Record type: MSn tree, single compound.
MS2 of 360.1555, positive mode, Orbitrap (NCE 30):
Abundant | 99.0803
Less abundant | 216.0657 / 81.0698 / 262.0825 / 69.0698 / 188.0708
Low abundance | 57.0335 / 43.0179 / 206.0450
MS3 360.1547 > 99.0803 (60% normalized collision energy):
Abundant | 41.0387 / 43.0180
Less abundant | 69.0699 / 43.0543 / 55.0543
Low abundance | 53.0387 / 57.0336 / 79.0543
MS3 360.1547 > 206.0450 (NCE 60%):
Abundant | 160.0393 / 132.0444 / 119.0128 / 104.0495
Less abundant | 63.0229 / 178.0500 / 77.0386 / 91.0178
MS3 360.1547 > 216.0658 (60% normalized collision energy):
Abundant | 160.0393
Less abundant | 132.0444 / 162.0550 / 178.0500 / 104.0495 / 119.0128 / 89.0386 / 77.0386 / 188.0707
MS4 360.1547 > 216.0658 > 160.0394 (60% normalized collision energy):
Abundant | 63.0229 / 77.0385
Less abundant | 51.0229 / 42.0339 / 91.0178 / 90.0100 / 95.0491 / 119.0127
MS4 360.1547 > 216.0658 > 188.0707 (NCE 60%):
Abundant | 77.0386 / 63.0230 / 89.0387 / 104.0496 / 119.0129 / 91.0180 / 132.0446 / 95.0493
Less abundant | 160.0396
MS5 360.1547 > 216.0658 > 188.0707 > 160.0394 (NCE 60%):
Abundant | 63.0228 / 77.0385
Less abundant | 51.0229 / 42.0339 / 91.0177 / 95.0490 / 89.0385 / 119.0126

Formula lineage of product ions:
C18H22N3O5+ -(C12H11N3O4)-> C6H11O+
Question: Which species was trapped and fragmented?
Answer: [M+H]+
Question: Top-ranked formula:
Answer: C18H21N3O5
Question: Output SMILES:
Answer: Cc1c(C(=O)OCC2CCOCC2)nnn1-c1ccc2c(c1)OCCO2
